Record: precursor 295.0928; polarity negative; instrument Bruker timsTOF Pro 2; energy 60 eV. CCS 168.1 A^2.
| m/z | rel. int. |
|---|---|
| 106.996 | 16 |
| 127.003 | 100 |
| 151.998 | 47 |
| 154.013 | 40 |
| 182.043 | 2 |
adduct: [M-H]-
formula: C14H17FN2O2S
smiles: CC(=O)NCCC(=O)NC1CCSc2c(F)cccc21
